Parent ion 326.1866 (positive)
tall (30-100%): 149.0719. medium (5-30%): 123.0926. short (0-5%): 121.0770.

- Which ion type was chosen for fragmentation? [M+H]+
- What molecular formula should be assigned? C19H23N3O2
- Annotated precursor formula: C19H24N3O2+
- Mass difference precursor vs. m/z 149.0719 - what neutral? C11H15NO
- Structure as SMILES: Cc1ccc(NC(=O)NCC2(c3ccccc3)CC(O)C2)c(C)n1
- Instrument: Bruker timsTOF Pro 2
- Collision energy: 40 eV
- CCS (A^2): 183.4
